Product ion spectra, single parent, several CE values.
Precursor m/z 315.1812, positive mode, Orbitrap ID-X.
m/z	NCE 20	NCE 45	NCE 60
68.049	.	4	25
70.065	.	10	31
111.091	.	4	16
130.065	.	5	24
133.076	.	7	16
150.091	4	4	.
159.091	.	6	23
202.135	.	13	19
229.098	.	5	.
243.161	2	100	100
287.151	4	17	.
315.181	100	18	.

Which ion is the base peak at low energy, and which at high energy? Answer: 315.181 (C17H23N4O2+) and 243.161 (C14H19N4+), respectively.
Question: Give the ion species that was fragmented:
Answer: [M+H]+
Question: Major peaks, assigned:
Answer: 287.151 C15H19N4O2+, 243.161 C14H19N4+, 159.091 C10H11N2+, 133.076 C8H9N2+, 111.091 C6H11N2+, 70.065 C4H8N+, 68.049 C4H6N+
Question: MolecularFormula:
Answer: C17H22N4O2
Question: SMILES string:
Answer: n1(-c2ccccc2)nc(C)cc1N1CCN(C(=O)OCC)CC1
